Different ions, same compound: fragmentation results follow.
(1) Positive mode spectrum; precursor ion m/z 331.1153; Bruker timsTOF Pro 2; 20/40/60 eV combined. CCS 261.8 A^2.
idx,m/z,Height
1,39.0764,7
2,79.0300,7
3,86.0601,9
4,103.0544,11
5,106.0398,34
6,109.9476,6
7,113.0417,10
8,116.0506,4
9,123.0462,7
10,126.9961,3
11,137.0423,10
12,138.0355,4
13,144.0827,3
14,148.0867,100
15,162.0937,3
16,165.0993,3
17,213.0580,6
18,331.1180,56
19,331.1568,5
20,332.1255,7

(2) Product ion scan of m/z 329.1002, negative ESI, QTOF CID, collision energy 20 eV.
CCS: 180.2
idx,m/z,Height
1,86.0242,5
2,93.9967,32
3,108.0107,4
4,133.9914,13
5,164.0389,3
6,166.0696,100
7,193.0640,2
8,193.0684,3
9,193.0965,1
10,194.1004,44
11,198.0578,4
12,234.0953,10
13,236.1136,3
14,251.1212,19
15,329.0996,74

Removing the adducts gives 330.1080 from 331.1153 as [M+H]+, 330.1075 from 329.1002 as [M-H]-.
Give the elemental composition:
C14H22N2O3S2
Which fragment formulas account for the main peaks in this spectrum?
from the [M+H]+ precursor, 137.0423 C8H9S+; 86.0601 C4H8NO+
Any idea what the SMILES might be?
CNS(=O)(=O)CC(=O)N(Cc1cc2c(s1)CCC2)C(C)C
